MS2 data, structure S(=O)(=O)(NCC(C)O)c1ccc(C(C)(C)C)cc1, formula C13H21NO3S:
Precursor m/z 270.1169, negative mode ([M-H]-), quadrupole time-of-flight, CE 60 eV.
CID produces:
MZ	I(rel)	assignment
212.0743	0.10	C10H14NO2S-
197.0629	0.03	C10H13O2S-
196.0440	1.00	C9H10NO2S-
148.1171	0.03
148.1120	0.05
133.1017	0.06	C10H13-
132.0820	0.74
79.9812	0.14	H2NO2S-
78.9731	0.26	HNO2S-
63.9624	0.23	O2S-
Collision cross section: 170.1
